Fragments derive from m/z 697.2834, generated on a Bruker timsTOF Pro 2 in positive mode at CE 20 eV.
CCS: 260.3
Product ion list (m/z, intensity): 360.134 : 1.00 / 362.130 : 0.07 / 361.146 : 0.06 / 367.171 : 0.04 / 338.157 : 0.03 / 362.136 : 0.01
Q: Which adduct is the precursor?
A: [2M+Na]+
Q: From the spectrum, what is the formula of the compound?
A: C16H23N3O3S
